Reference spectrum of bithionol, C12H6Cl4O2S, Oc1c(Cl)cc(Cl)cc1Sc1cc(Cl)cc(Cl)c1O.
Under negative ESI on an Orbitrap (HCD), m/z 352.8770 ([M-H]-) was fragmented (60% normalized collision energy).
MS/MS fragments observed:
124.9794 : 17 "C6H2ClO-" / 160.9559 : 100 "C6H3Cl2O-" / 191.9200 : 81 "C6H2Cl2OS-" / 194.9168 : 3
